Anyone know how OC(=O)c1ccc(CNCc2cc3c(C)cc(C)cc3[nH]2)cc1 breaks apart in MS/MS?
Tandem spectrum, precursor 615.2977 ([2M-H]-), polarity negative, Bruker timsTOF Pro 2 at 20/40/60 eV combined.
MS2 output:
148.039   40, 150.055   96, 158.097   178, 263.157   52, 307.144   999
Collision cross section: 254.3
